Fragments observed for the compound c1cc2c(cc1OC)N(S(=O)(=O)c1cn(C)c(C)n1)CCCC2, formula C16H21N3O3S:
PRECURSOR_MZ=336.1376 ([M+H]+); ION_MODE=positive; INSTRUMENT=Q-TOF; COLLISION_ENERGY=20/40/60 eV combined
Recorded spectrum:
{[79.054,5.0][C6H7+]  [91.054,8.0][C7H7+]  [105.070,7.8][C8H9+]  [135.081,100.0][C9H11O+]  [147.080,5.1][C10H11O+]  [159.023,11.6]  [161.096,6.1][C11H13O+]  [336.138,82.4][C16H22N3O3S+]}
CCS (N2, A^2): 169.5
